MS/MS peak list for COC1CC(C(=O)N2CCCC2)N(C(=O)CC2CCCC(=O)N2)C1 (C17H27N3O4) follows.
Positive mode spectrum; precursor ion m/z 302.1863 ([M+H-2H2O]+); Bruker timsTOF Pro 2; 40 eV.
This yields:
BEGIN PEAKS
65.0385/13.1 C5H5+
67.0554/13.2 C5H7+
77.0371/23.6 C6H5+
78.0457/9.7 C6H6+
79.0529/8.4 C6H7+
84.0805/47.9 C5H10N+
91.0514/6.9
91.0538/13.9
93.0693/19.2
96.0808/12.3 C6H10N+
109.0758/98.0 C6H9N2+
165.1025/100.0 C9H13N2O+
END PEAKS
Ion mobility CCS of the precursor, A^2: 171.7
